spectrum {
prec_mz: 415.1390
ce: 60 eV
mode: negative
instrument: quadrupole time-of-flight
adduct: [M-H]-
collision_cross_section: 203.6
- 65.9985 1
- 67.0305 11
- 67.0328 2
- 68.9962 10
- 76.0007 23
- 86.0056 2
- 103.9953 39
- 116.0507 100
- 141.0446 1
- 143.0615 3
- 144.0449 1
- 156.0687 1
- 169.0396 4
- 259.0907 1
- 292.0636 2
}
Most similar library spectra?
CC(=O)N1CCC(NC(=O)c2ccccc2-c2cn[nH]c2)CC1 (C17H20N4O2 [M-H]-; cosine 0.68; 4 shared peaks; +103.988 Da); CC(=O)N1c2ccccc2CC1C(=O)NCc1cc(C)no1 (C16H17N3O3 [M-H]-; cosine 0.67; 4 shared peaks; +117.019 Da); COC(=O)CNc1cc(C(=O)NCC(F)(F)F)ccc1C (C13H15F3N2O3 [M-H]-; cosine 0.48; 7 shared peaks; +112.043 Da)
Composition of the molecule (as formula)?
C21H19F3N4O2
Present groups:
amide; benzene ring; pyrazole; trifluoromethyl
Assigned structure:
CN(Cc1ccc(C(=O)NCC(F)(F)F)cc1)C(=O)c1ccccc1-n1cccn1
